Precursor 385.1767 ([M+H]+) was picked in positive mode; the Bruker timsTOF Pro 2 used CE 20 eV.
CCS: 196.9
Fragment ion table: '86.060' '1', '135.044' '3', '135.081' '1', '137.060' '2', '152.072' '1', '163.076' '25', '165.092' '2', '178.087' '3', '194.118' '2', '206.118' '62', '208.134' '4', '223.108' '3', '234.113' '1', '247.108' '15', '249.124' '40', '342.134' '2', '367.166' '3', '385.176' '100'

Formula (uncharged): C21H24N2O5. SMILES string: COc1ccc2c(c1)OCCN(C(C)C(=O)NCc1ccc(C(=O)O)cc1)C2.
